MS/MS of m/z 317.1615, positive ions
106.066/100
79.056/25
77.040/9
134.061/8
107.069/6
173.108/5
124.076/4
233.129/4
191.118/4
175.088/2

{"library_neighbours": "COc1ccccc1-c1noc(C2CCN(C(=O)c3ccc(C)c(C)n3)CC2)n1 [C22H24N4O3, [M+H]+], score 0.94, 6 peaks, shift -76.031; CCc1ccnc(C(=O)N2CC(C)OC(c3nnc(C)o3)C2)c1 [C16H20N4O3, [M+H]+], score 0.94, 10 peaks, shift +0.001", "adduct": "[M+H]+", "formula": "C16H20N4O3", "fragments": "233.129 C13H17N2O2+, 173.108 C11H13N2+, 134.061 C8H8NO+, 106.066 C7H8N+, 77.040 C6H5+", "groups": "amide, pyridine, morpholine", "name": "(2R,6R)-4-(6-ethylpyridine-2-carbonyl)-2-methyl-6-(5-methyl-1,3,4-oxadiazol-2-yl)morpholine", "smiles": "CCc1cccc(C(=O)N2CC(C)OC(c3nnc(C)o3)C2)n1", "instrument": "Bruker timsTOF Pro 2", "collision_energy": "40 eV", "ccs": "169.9"}
